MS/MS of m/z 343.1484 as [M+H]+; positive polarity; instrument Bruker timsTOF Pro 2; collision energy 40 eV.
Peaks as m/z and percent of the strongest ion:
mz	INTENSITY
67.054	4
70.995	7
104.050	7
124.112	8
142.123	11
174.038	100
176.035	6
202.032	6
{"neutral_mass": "342.1402", "precursor_ion": "C19H23N2O2S+", "fragments": "174.038 C10H8NS+; 142.123 C8H16NO+; 124.112 C8H14N+", "formula": "C19H22N2O2S", "rdbe": "10", "groups": "amide, alcohol, benzene ring, thiazole", "name": "N-cyclopropyl-N-[(3-hydroxycyclobutyl)methyl]-2-(2-phenyl-1,3-thiazol-4-yl)acetamide", "smiles": "O=C(Cc1csc(-c2ccccc2)n1)N(CC1CC(O)C1)C1CC1"}
